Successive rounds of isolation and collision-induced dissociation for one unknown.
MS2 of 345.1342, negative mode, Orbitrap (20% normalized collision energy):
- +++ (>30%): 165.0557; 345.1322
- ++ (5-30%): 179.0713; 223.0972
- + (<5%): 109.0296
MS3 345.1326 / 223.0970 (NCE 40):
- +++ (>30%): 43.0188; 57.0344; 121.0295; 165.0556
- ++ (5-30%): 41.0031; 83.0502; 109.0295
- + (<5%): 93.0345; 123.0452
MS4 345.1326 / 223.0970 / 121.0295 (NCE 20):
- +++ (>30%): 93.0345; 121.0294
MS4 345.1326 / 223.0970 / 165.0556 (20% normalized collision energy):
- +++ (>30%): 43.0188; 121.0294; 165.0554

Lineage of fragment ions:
C19H21O6-, minus C7H6O2 gives C12H15O4-, minus C5H10O2 gives C7H5O2-
C19H21O6-, minus C7H6O2 gives C12H15O4-, minus C3H6O gives C9H9O3-
Question: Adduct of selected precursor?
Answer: [M-H]-
Question: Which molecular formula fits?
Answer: C19H22O6
Question: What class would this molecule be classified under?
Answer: Linear diarylheptanoids
Question: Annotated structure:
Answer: O=C(CCc1ccc(O)c(O)c1)CCC(O)Cc1ccc(O)c(O)c1
